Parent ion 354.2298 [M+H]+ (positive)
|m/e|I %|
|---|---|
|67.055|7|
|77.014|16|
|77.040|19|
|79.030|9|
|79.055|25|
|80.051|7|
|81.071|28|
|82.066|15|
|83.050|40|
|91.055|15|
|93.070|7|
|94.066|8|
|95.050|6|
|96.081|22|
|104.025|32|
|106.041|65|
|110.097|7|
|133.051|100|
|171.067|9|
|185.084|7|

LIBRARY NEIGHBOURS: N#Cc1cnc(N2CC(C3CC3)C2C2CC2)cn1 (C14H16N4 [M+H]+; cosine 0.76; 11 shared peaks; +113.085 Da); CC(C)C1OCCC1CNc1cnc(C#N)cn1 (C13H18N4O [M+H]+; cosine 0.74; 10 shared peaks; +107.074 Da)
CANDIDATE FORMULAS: C18H32N3O2P (-2.0 ppm), C20H27N5O (+2.7 ppm), C14H32ClN5O3 (+8.9 ppm); 21 CHNOPSFCl formulas within 10 ppm
FORMULA: C20H27N5O
PRECURSOR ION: C20H28N5O+
FRAGMENTS: 133.051 C6H5N4+, 106.041 C5H4N3+, 104.025 C5H2N3+, 96.081 C6H10N+, 83.050 C5H7O+, 81.071 C6H9+, 79.055 C6H7+, 77.040 C6H5+
GROUPS: amide; nitrile; piperidine
SMILES: C1(C(C)C)N(c2cnc(C#N)cn2)CC12CCN(C(=O)C1CC1C)CC2
INSTRUMENT: Bruker timsTOF Pro 2
COLLISION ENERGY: 60 eV
CCS: 199.5
